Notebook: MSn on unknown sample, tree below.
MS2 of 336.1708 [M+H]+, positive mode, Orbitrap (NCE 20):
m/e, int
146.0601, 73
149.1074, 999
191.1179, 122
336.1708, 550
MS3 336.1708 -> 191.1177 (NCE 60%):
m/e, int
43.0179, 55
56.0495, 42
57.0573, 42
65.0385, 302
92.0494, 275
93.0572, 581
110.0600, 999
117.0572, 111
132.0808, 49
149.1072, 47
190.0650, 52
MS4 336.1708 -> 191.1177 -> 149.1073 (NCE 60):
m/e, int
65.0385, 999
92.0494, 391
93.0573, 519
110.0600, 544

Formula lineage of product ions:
C20H22N3O2+ -(C9H7NO)-> C11H15N2O+ -(C2H2O)-> C9H13N2+
FORMULA: C20H21N3O2
SMILES: O=C(CC1CC(=O)Nc2ccccc21)N(Cc1ccccn1)C1CC1
